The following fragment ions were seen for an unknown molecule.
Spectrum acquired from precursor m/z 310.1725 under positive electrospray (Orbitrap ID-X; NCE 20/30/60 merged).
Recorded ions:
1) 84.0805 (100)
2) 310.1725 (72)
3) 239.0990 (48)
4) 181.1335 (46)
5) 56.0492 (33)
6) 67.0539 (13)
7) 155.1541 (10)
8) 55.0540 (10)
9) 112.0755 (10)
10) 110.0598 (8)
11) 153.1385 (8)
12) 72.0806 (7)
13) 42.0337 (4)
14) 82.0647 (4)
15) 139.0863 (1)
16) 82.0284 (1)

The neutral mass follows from [M+H]+ as 310.1725 - 1.0073 = 309.1652 Da.
11 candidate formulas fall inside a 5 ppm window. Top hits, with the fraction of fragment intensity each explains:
C16H21F2N3O -0.1 ppm, 100%
C11H19N9O2 -3.1 ppm, 84%
C13H22F3N3O2 -3.8 ppm, 84%
C12H28N3O2PS +4.0 ppm, 84%
The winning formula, C16H21F2N3O, shows a -0.1 ppm deviation and RDBE 7.
The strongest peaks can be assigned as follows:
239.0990 C12H13F2N2O+, loss of pyrrolidine (C4H9N)
181.1335 C10H17N2O+, loss of C6H5F2N
155.1541 C9H19N2+, loss of C7H3F2NO
112.0755 C6H10NO+, loss of C10H12F2N2
110.0598 C6H8NO+, loss of C10H14F2N2
84.0805 C5H10N+, loss of C11H12F2N2O; tetrahydropyridinium (piperidine type)
67.0539 C5H7+, loss of C11H15F2N3O
56.0492 C3H6N+, loss of C13H16F2N2O
55.0540 C4H7+, loss of C12H15F2N3O
Suggested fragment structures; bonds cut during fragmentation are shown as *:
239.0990 *C1CCCN(C(=O)Nc2cc(F)ccc2F)C1
181.1335 *C(=O)N1CCCC(N2CCCC2)C1
155.1541 *N1CCCC(N2CCCC2)C1
112.0755 *C(=O)N1CCCC(*)C1
Verdict: O=C(Nc1cc(F)ccc1F)N1CCCC(N2CCCC2)C1 (formula C16H21F2N3O).
